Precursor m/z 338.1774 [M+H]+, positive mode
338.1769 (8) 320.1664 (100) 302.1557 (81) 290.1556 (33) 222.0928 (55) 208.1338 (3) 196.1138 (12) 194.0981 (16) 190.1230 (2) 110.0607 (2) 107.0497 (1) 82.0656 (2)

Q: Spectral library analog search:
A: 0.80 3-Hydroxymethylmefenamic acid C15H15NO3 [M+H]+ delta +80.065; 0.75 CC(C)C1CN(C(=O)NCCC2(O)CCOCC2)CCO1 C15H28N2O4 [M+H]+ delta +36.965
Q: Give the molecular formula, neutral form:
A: C18H24FNO4
Q: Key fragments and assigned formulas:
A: 320.1664 C18H23FNO3+, 302.1557 C18H21FNO2+, 222.0928 C12H13FNO2+
Q: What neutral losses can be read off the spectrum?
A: H2O (water) to 320.1664, H4O2 (two waters) to 302.1557
Q: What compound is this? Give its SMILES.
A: O=C(CC1(O)CCOCC1)N1CCCC1COc1ccc(F)cc1
Q: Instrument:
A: Bruker timsTOF Pro 2
Q: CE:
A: 20 eV
Q: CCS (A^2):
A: 178.8
